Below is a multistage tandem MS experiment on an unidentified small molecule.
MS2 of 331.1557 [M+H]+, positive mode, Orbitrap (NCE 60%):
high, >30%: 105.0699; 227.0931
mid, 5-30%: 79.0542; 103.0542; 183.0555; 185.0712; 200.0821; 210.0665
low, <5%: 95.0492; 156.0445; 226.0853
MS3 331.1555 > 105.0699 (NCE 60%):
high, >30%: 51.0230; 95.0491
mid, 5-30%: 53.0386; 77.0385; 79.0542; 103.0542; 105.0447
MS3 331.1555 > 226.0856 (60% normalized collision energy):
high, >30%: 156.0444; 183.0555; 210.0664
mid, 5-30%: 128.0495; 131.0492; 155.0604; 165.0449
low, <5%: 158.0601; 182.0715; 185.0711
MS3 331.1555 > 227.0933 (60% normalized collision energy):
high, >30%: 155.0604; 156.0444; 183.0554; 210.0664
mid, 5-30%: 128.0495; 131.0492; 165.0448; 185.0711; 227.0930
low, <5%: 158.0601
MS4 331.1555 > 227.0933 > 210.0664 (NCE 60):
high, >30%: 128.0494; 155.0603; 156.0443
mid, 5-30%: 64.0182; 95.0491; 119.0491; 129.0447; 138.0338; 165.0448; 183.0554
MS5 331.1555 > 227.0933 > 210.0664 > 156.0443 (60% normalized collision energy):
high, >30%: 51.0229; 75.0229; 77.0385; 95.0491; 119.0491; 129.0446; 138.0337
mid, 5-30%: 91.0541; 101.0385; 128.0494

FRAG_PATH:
C20H19N4O+ -(C12H10N4O)-> C8H9+
C20H19N4O+ -(C8H9)-> C12H10N4O+
C20H19N4O+ -(C8H8)-> C12H11N4O+ -(H3N)-> C12H8N3O+ -(C2H2N2)-> C10H6NO+
Q: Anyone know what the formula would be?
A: C20H18N4O
Q: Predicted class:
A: Pyrroles / Substituted pyrroles
Q: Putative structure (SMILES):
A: CC(Nc1ncnc2[nH]c(-c3ccc(O)cc3)cc12)c1ccccc1
